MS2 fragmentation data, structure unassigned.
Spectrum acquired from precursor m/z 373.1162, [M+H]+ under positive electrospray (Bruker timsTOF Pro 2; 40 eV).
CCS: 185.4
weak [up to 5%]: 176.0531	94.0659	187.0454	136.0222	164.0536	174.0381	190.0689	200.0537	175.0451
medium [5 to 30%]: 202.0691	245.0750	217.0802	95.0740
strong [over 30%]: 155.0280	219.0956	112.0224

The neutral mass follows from [M+H]+ as 373.1162 - 1.0073 = 372.1089 Da.
Taking C18H20N4OS2 from the 131 candidates at 10 ppm (+2.9 ppm error, RDBE 11).
Top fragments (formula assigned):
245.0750 C13H13N2OS+, loss of C5H8N2S
219.0956 C12H15N2S+, loss of C6H6N2OS
202.0691 C12H12NS+, loss of C6H9N3OS
155.0280 C6H7N2OS+, loss of C12H14N2S
112.0224 C5H6NS+, loss of C13H15N3OS
Give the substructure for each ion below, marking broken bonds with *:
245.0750 *C(=O)N1CCC(c2nc3ccccc3s2)CC1
219.0956 *N1CCC(c2nc3ccccc3s2)CC1
202.0691 *CCC(CC*)c1nc2ccccc2s1
155.0280 *C(=O)NCCc1nccs1
Pretty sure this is n1ccsc1CCNC(=O)N1CCC(c2nc3ccccc3s2)CC1 - formula checks out as C18H20N4OS2.
